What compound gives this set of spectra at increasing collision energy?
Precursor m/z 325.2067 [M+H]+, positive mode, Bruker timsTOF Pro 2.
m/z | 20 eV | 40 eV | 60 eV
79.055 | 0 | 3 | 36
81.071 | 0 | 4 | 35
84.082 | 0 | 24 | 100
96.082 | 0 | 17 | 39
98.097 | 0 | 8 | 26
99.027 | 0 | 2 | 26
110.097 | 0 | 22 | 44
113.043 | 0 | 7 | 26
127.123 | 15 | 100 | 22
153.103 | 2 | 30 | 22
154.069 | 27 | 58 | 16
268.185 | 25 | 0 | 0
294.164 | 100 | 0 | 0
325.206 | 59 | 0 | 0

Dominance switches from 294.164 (C15H24N3OS+) to 84.082 (C5H10N+) across the collision energy range.
{"fragments": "294.164 C15H24N3OS+, 268.185 C14H26N3S+, 154.069 C8H12NS+, 153.103 C8H13N2O+, 127.123 C7H15N2+, 110.097 C7H12N+, 98.097 C6H12N+, 96.082 C6H10N+", "formula": "C16H28N4OS", "smiles": "CNC(=O)NCC1CCCCN1Cc1nc(C(C)(C)C)cs1"}
